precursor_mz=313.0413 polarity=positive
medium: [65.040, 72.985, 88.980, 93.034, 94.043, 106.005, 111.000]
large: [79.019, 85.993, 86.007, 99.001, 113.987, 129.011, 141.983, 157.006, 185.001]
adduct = [M+H]+
candidate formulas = C8H16ClF3N2OS2 (-1.4 ppm), C13H13ClN2O3S (+1.5 ppm), C11H9FN4O4S (+3.7 ppm), C7H14F2O9S (+4.4 ppm); 91 CHNOPSFCl formulas within 10 ppm
formula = C13H13ClN2O3S
fragments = 157.006 C7H6ClO2+; 113.987 C5H3ClO+; 111.000 C6H4Cl+; 93.034 C6H5O+; 86.007 C3H4NS+
rdbe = 8
smiles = COc1cc(C(=O)N(C)Cc2nccs2)cc(Cl)c1O
instrument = Bruker timsTOF Pro 2
collision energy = 60 eV
ccs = 171.5
